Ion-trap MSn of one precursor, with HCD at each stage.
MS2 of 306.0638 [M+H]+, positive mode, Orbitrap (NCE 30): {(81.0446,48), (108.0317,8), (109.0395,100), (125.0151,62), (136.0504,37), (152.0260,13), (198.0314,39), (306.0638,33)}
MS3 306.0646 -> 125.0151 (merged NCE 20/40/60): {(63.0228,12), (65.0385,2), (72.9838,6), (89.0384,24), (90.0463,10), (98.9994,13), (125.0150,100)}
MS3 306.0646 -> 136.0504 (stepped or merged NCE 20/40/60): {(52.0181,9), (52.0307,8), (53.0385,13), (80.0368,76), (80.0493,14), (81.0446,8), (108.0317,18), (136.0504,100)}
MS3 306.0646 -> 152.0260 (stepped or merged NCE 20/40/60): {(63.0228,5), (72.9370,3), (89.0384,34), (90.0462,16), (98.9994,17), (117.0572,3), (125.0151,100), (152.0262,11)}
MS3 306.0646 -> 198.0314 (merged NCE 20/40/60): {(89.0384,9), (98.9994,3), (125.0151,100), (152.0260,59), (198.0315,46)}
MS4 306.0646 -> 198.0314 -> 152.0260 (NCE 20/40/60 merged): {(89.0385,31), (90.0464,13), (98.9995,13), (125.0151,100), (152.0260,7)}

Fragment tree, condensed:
C14H13ClN3O3+ -(C7H7N3O3)-> C7H6Cl+
C14H13ClN3O3+ -(C8H7ClO2)-> C6H6N3O+
C14H13ClN3O3+ -(C6H6N2O3)-> C8H7ClN+
C14H13ClN3O3+ -(C5H4N2O)-> C9H9ClNO2+ -(CH2O2)-> C8H7ClN+
Formula	C14H12ClN3O3
Smiles	C(=O)(c1ccnnc1)N(CC(=O)O)Cc1ccc(Cl)cc1
